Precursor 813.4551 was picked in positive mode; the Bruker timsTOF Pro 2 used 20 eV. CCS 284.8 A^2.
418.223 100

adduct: [2M+Na]+
formula: C22H29N5O2
